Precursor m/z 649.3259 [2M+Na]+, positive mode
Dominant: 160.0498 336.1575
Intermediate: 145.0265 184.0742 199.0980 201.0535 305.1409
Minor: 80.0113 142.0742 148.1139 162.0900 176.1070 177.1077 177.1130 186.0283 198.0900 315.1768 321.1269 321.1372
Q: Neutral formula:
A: C19H23NO3
Q: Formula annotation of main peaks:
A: 336.1575 C19H23NNaO3+, 184.0742 C10H11NNaO+, 160.0498 C8H9NaO2+, 145.0265 C7H6NaO2+
Q: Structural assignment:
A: COc1cc(C)ccc1OCC(=O)N(C)c1ccc(C)cc1C
Q: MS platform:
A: Bruker timsTOF Pro 2
Q: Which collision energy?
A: 60 eV
Q: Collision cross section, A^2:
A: 268.3
